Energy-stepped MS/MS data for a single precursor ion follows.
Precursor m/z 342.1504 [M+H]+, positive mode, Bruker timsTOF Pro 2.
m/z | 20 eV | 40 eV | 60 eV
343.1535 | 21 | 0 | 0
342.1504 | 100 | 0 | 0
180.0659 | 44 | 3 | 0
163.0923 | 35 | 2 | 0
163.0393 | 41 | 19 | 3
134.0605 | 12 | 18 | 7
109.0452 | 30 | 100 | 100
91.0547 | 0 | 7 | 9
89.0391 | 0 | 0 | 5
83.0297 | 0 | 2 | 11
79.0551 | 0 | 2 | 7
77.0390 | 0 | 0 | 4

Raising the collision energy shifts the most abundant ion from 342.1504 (C20H21FNO3+) to 109.0452 (C7H6F+).
Formula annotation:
C20H20FNO3
What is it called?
2-[3-({[1-(4-fluorophenyl)cyclobutyl]methyl}carbamoyl)phenyl]acetic acid
Structure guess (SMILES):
O=C(O)Cc1cccc(C(=O)NCC2(c3ccc(F)cc3)CCC2)c1
